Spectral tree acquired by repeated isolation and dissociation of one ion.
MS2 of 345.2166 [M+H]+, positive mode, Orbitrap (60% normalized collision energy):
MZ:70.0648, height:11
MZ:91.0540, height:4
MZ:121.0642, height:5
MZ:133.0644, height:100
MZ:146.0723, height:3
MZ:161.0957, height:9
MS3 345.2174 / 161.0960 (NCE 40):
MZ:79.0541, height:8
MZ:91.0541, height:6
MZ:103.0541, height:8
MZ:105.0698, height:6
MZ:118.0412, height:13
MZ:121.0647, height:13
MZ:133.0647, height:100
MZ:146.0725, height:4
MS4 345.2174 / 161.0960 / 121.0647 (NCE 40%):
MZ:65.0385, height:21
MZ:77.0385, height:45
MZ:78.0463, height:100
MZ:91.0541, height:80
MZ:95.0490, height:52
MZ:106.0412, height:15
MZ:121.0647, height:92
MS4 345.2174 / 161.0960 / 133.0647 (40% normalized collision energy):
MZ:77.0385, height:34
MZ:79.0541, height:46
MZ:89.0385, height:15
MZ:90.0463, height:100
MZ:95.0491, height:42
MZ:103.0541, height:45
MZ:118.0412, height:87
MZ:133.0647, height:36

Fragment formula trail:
C20H29N2O3+, minus C9H16N2O2 gives C11H13O+, minus C3H4 gives C8H9O+
C20H29N2O3+, minus C9H16N2O2 gives C11H13O+, minus C2H4 gives C9H9O+
1. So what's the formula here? C20H28N2O3
2. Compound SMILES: COc1ccc(C2(C(=O)N3CCC(N(C)C(C)=O)CC3)CCC2)cc1
